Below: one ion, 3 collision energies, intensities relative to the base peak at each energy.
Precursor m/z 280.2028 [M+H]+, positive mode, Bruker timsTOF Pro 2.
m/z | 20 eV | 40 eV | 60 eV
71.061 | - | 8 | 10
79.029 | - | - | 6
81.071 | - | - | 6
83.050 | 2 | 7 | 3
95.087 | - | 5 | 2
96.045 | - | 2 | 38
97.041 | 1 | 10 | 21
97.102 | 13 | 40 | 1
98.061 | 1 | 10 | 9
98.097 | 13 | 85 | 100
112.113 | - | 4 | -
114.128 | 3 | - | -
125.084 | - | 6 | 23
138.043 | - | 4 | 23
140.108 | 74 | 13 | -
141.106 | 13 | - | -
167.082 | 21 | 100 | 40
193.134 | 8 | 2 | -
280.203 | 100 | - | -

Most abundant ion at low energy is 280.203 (C15H26N3O2+); at high energy it is 98.097 (C6H12N+).
FRAGMENTS: 167.082 C8H11N2O2+; 140.108 C8H14NO+; 138.043 C6H6N2O2+; 125.084 C7H11NO+; 98.097 C6H12N+; 97.102 C7H13+; 97.041 C4H5N2O+; 96.045 C5H6NO+
FORMULA: C15H25N3O2
NAME: 2,2,4-trimethyl-N-[(2-propyl-1,3-oxazol-5-yl)methyl]pyrrolidine-1-carboxamide
SMILES: CCCc1ncc(CNC(=O)N2CC(C)CC2(C)C)o1
